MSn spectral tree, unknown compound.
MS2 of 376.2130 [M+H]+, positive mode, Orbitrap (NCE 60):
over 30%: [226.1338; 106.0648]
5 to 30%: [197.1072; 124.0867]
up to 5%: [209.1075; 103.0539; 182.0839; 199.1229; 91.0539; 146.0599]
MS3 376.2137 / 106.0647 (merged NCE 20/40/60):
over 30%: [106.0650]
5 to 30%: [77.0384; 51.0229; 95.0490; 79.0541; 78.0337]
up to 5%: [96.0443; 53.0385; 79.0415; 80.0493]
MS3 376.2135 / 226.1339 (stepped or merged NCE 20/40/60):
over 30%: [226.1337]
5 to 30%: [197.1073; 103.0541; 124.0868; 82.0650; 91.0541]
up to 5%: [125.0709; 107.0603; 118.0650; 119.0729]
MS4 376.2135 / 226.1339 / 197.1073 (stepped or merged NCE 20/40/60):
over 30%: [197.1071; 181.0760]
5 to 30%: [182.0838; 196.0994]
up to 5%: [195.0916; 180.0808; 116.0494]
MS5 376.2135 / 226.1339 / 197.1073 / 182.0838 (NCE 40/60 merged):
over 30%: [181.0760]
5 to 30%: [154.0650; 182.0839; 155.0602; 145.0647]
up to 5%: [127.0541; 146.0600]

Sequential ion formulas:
C22H26N5O+, minus C15H18N4O gives C7H8N+
C22H26N5O+, minus C8H10N2O gives C14H16N3+, minus CH3N gives C13H13N2+, minus CH3 gives C12H10N2+
Predicted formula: C22H25N5O. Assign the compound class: Carboxylic acids and derivatives / Amino acids, peptides, and analogues. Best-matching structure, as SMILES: Cc1cc(C)nc(NC(Cc2ccccc2)C(=O)NCCc2ccncc2)n1.
